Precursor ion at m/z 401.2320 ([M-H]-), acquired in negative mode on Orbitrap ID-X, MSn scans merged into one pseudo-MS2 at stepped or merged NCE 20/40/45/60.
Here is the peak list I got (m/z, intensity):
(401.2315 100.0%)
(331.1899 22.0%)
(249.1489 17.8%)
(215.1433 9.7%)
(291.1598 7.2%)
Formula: C24H34O5
Fragments: 331.1899 C20H27O4-, 291.1598 C17H23O4-, 249.1489 C15H21O3-, 215.1433 C15H19O-
Class: Steroids and steroid derivatives / Bile acids, alcohols and derivatives
Smiles: CC(CCC(=O)O)C1CCC2C3C(=O)CC4CC(=O)CCC4(C)C3CC(=O)C12C
Name: dehydrocholic acid
